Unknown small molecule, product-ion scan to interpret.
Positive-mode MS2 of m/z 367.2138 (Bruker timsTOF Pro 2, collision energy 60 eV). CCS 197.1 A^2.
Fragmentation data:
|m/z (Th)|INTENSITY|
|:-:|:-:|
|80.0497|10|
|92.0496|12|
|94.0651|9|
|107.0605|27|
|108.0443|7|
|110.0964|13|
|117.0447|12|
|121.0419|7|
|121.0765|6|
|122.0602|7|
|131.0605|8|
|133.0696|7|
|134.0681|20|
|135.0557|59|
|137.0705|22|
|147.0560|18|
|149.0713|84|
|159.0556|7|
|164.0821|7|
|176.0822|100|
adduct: [M+H]+
formula: C21H26N4O2
smiles: Cc1oc2nc(CN3CCC(COc4ccccc4)CC3)nc(N)c2c1C
